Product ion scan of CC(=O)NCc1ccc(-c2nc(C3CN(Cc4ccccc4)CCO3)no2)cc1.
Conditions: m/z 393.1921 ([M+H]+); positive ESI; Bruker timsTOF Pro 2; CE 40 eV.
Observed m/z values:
91.0555 = 100 <C7H7+> / 176.0727 = 16 / 79.0554 = 11 <C6H7+> / 105.0330 = 8 / 134.0614 = 8 <C8H8NO+> / 301.1292 = 7 <C15H17N4O3+> / 281.0919 = 7
Collision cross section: 211.4
